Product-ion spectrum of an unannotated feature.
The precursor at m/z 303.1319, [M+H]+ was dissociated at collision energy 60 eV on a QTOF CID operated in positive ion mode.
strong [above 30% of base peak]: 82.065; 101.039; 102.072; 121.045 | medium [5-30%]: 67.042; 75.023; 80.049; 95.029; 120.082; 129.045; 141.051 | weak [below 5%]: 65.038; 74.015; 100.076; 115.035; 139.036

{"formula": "C14H17F3N2O2", "smiles": "CC(NC(=O)N1CC(F)CC1CO)c1ccc(F)cc1F"}
